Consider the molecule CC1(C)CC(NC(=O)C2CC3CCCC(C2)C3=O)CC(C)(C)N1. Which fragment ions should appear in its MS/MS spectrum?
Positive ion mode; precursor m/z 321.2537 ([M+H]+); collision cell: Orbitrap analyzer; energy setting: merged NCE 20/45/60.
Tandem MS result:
57.0697 (3, C4H9+), 58.0650 (33, C3H8N+), 67.0540 (6, C5H7+), 81.0696 (16, C6H9+), 84.0806 (59, C5H10N+), 95.0853 (3, C7H11+), 109.1010 (5, C8H13+), 123.1167 (30, C9H15+), 182.1176 (3, C10H16NO2+), 248.1646 (8, C15H22NO2+), 304.2275 (3, C19H30NO2+), 321.2537 (100, C19H33N2O2+)
